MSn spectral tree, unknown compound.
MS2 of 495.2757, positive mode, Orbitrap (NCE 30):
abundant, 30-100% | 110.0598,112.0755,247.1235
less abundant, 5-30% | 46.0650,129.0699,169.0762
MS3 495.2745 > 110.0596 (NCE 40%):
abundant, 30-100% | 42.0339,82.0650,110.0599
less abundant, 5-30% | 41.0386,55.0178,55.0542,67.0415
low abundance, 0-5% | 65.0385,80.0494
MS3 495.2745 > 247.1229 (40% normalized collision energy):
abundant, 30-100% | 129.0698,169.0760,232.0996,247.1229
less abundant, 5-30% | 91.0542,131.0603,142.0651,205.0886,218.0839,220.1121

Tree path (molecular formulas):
C31H35N4O2+ -(C25H27N3O)-> C6H8NO+
C31H35N4O2+ -(C14H20N2O2)-> C17H15N2+
Adduct	[M+H]+
Formula	C31H34N4O2
Smiles	CCC(=C(c1ccc(OCCNCC=CC(=O)N(C)C)cc1)c1ccc2[nH]ncc2c1)c1ccccc1
